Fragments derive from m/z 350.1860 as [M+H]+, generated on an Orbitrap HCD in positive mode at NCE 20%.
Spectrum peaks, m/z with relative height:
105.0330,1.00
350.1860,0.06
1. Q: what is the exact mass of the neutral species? 349.1790
2. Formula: C21H23N3O2
3. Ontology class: N-alkylindoles
4. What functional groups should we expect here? benzene ring, indole
5. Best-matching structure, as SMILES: c1cccc(C(=O)N=Nc2c(O)n(CCCCCC)c3ccccc23)c1
